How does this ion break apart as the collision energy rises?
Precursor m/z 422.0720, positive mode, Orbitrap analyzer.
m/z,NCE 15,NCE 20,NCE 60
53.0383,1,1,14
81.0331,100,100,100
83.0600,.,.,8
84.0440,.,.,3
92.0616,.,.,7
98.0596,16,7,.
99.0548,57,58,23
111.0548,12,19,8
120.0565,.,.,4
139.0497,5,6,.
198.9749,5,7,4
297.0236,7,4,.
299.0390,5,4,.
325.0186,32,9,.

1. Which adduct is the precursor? [M+H]+
2. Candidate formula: C18H20BrN3O4
3. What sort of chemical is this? Phenol ethers
4. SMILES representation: CC(CC(=O)NCc1ccco1)=NNC(=O)COc1ccc(C)cc1Br
